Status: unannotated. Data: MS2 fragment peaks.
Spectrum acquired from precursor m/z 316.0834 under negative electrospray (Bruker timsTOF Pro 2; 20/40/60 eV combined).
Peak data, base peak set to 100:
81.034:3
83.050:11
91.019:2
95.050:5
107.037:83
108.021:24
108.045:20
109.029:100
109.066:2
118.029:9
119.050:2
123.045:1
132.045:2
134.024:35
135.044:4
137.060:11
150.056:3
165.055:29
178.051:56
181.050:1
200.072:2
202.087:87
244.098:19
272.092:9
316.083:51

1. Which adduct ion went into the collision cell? [M-H]-
2. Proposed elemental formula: C16H15NO6
3. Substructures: carboxylic acid, amide, benzene ring, furan
4. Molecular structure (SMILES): Cc1cc(CNC(=O)C2COc3ccccc3O2)oc1C(=O)O
